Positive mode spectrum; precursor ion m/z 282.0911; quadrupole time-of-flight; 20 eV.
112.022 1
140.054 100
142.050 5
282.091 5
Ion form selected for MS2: [M+H]+. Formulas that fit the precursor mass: C10H9F2N7O (+0.6 ppm), C12H15N3O3S (+1.5 ppm), C17H12FNO2 (-4.9 ppm), C14H13F2NO3 (-9.0 ppm), C9H17Cl2N5O (+10.0 ppm); 32 CHNOPSFCl formulas within 10 ppm. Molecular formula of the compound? C12H15N3O3S. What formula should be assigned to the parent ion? C12H16N3O3S+. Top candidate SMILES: c1(C)cnc(C(CC)NC(=O)c2cc(OC)no2)s1.
